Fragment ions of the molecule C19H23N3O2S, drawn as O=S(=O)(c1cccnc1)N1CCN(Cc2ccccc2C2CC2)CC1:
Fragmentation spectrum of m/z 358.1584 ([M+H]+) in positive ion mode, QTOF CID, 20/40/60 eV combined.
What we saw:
strong (>30%): 131.086 [C10H11+] 91.055 [C7H7+] 358.159 [C19H24N3O2S+]
medium (5-30%): 116.063 [C9H8+] 129.071 [C10H9+] 115.055 [C9H7+]
weak (<5%): 105.071 [C8H9+] 128.063 [C10H8+]
Collision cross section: 184.3
